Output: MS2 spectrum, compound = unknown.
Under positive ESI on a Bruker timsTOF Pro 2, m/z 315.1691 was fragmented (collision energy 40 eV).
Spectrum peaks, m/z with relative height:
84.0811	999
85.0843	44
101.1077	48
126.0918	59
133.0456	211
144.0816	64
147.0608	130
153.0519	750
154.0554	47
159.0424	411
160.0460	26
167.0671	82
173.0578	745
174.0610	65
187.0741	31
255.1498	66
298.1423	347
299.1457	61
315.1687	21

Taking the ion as [M+H]+, the neutral mass is 315.1691 - 1.0073 = 314.1618 Da.
Formula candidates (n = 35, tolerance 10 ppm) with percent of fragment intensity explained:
C11H19FN8O2 +1.0 ppm, 67%
C11H27FN4OS2 +2.5 ppm, 83%
C16H21F3N2O +3.9 ppm, 94%
C14H18N8O +4.7 ppm, 84%
C16H21F3N2O explains m/z 147.0608 as C10H8F+, a fragment for which C14H18N8O has no subformula.
Consensus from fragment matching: C16H21F3N2O (+3.9 ppm error, RDBE 6).
Reading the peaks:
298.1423 C16H19F3NO+, loss of ammonia (H3N)
255.1498 C16H19N2O+, loss of F3H3
173.0578 C9H8F3+, loss of C7H14N2O
167.0671 C10H9F2+, loss of C6H13FN2O
159.0424 C8H6F3+, loss of C8H16N2O
147.0608 C10H8F+, loss of C6H14F2N2O
84.0811 C5H10N+, loss of C11H12F3NO
Fragment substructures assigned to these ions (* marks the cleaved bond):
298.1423 *CC1CCCN1C(=O)CC(C)c1ccccc1C(F)(F)F
173.0578 *C(C)c1ccccc1C(F)(F)F
159.0424 *C(*)c1ccccc1C(F)(F)F
The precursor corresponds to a C16H21F3N2O species with structure CC(CC(=O)N1CCCC1CN)c1ccccc1C(F)(F)F.
